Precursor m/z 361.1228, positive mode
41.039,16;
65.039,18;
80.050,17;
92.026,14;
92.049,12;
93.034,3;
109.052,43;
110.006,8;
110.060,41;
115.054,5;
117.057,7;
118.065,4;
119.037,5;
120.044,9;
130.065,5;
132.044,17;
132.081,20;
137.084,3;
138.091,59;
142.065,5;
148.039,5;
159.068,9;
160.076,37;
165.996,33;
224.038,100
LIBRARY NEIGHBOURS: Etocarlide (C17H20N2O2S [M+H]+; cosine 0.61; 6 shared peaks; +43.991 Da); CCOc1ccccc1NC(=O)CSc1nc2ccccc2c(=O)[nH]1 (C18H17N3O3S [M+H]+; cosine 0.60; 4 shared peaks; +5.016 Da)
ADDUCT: [M+H]+
CANDIDATE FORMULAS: C13H15F3N6O3 (-0.7 ppm), C10H19ClF6N4O (+1.0 ppm), C9H22FN6O4PS (+2.9 ppm), C18H20N2O4S (+3.2 ppm), C21H17ClN4 (+3.7 ppm); 55 CHNOPSFCl formulas within 5 ppm
FORMULA: C18H20N2O4S
FRAGMENTS: 224.038 C10H10NO3S+; 165.996 C7H4NO2S+; 138.091 C8H12NO+; 132.044 C8H6NO+; 110.060 C6H8NO+; 109.052 C6H7NO+; 80.050 C5H6N+; 65.039 C5H5+
CLASS: Anilides
SMILES: CCOc1ccccc1NC(=O)c1ccccc1NS(=O)(=O)C1CC1
INSTRUMENT: Orbitrap ID-X, MSn scans merged into one pseudo-MS2
COLLISION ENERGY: stepped or merged NCE 15/20/40/60
